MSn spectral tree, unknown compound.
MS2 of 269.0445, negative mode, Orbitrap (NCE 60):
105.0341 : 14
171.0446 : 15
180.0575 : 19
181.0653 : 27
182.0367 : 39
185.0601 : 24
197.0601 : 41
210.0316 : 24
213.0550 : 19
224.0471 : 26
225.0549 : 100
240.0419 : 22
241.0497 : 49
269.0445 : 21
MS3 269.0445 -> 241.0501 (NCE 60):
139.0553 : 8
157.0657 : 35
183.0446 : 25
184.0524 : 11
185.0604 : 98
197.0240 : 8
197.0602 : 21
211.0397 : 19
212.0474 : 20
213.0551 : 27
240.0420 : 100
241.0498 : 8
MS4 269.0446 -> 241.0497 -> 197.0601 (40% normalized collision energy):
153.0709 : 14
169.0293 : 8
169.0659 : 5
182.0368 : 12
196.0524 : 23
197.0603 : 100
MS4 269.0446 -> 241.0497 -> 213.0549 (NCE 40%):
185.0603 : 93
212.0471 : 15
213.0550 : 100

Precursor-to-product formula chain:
C15H9O5- -(CO)-> C14H9O4- -(CO2)-> C13H9O2-
C15H9O5- -(CO)-> C14H9O4- -(CO)-> C13H9O3-
ADDUCT	[M-H]-
FORMULA	C15H10O5
CLASS	Benzenoids > Anthracenes > Anthraquinones
SMILES	Cc1cc(O)c2c(c1)C(=O)c1cc(O)cc(O)c1C2=O
NAME	emodin
REPORTED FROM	Senna alata, Cassia javanica, Senna sophera, among others
